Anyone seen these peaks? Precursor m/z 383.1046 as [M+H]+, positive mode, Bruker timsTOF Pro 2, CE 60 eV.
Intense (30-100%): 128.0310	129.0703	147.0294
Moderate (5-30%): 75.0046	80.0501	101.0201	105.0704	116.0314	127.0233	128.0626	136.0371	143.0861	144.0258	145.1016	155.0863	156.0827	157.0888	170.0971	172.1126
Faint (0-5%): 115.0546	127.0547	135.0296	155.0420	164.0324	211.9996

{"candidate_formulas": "C19H20ClFO5 (-2.6 ppm), C18H17F3N2O2S (+2.7 ppm), C14H16FN6O4P (+4.9 ppm), C12H20Cl2F4N4O (+6.0 ppm), C10H25Cl2N4O5P (+8.8 ppm); 174 CHNOPSFCl formulas within 10 ppm", "formula": "C18H17F3N2O2S", "fragments": "211.9996 C6H5F3NO2S+, 172.1126 C12H14N+, 157.0888 C11H11N+, 145.1016 C11H13+, 129.0703 C10H9+, 128.0626 C10H8+, 128.0310 C6H4F2N+, 127.0547 C10H7+", "smiles": "Cc1cccc(C2=CCN(S(=O)(=O)c3ccc(C(F)(F)F)nc3)CC2)c1"}
